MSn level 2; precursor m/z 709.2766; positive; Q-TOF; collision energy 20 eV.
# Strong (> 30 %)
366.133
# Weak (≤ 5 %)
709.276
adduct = [2M+Na]+
formula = C20H17N5O
precursor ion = C40H34N10NaO2+
fragments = 366.133 C20H17N5NaO+
